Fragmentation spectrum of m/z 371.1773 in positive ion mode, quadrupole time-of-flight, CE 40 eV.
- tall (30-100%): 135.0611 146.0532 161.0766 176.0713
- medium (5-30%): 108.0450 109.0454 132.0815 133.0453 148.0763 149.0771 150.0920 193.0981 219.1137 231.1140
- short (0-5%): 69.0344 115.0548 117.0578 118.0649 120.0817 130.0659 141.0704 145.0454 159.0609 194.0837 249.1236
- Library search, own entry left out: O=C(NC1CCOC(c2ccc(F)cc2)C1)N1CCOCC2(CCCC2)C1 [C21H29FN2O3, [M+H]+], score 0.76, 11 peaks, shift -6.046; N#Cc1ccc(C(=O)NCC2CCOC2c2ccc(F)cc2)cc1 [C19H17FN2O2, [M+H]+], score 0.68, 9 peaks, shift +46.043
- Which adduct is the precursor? [M+H]+
- Deduce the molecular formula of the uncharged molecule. C21H23FN2O3
- From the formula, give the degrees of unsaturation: 11
- Structural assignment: O=C(NC1CCOC(c2ccc(F)cc2)C1)C1CCOC1c1cccnc1
